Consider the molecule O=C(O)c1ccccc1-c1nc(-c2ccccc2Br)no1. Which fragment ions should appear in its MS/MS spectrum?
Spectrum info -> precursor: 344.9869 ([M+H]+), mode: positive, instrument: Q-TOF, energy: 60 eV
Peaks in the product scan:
Major (over 30%):
154.9494 [C6H4Br+],121.0304 [C7H5O2+],149.0240,93.0341 [C6H5O+],102.0342
Moderate (5 to 30%):
76.0311 [C6H4+],90.0343,104.0264 [C7H4O+],75.0235 [C6H3+],192.0685 [C13H8N2+],118.0529 [C7H6N2+],169.9608,130.0288 [C8H4NO+],130.0406,165.0575,182.9555
Minor (up to 5%):
74.0154 [C6H2+],191.0592 [C13H7N2+],128.9332,142.9491
